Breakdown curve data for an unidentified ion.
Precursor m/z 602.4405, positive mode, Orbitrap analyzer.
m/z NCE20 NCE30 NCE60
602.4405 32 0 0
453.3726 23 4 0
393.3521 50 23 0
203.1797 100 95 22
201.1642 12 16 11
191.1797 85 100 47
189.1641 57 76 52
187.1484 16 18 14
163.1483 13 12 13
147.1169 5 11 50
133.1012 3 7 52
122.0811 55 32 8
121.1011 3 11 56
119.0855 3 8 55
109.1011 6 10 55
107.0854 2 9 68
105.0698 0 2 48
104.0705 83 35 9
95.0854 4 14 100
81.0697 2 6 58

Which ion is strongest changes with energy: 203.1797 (C15H23+) at the low end, 95.0854 (C7H11+) at the high end.
1. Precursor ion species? [M+H]+
2. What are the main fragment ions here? 453.3726 C31H49O2+, 393.3521 C29H45+, 203.1797 C15H23+, 201.1642 C15H21+, 191.1797 C14H23+, 189.1641 C14H21+, 187.1484 C14H19+, 163.1483 C12H19+
3. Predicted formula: C36H59NO6
4. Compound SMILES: C=C(C)C1CCC2(C(=O)OCC(N)(CO)CO)CCC3(C)C(CCC4C5(C)CCC(OC(C)=O)C(C)(C)C5CCC43C)C12
